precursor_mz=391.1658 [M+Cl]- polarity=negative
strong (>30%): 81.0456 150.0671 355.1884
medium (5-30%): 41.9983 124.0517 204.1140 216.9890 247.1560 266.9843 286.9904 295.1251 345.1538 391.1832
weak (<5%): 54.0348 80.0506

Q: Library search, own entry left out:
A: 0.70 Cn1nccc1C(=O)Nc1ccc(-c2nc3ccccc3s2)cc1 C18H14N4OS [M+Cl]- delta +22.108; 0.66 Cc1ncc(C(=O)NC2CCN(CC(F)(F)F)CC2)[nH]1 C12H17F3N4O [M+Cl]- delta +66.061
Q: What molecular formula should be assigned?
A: C18H24N6O2
Q: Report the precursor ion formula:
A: C18H24ClN6O2-
Q: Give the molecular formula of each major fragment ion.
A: 355.1884 C18H23N6O2-; 247.1560 C13H19N4O-; 204.1140 C11H14N3O-; 150.0671 C7H8N3O-; 124.0517 C5H6N3O-; 81.0456 C4H5N2-; 54.0348 C3H4N-; 41.9983 CNO-
Q: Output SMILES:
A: Cc1cn[nH]c1C(=O)N1CCN(C(=O)c2[nH]ncc2C)C2CCCCC21
Q: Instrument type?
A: Orbitrap ID-X, MSn scans merged into one pseudo-MS2
Q: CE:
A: NCE 15/20/40/60 merged
